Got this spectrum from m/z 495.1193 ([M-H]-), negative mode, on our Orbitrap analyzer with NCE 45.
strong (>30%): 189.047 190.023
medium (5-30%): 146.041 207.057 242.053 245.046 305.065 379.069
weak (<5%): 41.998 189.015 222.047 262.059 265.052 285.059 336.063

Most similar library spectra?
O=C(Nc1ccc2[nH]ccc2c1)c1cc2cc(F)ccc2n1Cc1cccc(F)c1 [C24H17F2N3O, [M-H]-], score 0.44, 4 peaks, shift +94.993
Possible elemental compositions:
C24H24F3O6P (+0.6 ppm), C24H16F4N6O2 (-1.0 ppm), C22H34Cl2O4S2 (-2.0 ppm), C21H17FN8O6 (+2.2 ppm), C17H22F2N4O11 (+2.5 ppm); 237 CHNOPSFCl formulas within 5 ppm
Formula:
C24H16F4N6O2
Can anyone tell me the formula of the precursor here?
C24H15F4N6O2-
Which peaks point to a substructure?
41.998 = cyanate
Proposed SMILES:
Cc1c(NC(=O)c2cc(C(N)=O)nc3cc(F)ccc23)c(C(F)(F)F)nn1Cc1ccc(C#N)cc1
